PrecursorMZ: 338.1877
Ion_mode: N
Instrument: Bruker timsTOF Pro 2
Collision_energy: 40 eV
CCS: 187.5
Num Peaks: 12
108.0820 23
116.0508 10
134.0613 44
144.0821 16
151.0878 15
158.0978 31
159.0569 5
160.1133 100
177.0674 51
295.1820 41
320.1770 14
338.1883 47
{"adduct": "[M-H]-", "formula": "C20H25N3O2", "precursor_ion": "C20H24N3O2-", "smiles": "c1cccc2c1N(C(=O)c1[nH]c(C)c(C(N)=O)c1CC)CC2C(C)C"}
